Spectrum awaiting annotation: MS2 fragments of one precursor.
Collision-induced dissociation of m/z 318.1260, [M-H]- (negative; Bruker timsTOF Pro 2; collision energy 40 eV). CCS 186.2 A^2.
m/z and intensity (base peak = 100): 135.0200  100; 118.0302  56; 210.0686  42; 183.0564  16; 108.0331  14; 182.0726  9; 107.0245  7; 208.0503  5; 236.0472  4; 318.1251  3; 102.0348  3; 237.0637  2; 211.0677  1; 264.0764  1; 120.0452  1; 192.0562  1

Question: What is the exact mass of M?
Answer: 319.1321
Question: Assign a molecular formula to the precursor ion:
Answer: C19H16N3O2-
Question: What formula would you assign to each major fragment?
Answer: 210.0686 C12H8N3O-, 135.0200 C6H3N2O2-, 118.0302 C7H4NO-
Question: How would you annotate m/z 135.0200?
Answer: C6H3N2O2-
Question: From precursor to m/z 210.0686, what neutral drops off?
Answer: C7H8O
Question: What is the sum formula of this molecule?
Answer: C19H17N3O2
Question: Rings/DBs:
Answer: 13
Question: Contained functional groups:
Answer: amide, nitrile, benzene ring, pyridine
Question: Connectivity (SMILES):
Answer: C(=O)(Nc1ccc(Oc2ccccc2C#N)nc1)C1CC=CCC1
